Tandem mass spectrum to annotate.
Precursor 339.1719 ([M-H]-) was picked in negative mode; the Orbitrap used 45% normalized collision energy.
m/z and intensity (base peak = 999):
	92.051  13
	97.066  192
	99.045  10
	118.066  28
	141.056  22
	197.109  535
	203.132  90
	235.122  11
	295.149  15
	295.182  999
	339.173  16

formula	C20H24N2O3
smiles	CC(C)(CC(=O)O)CC(=O)Nc1cccc(CCc2ccncc2)c1
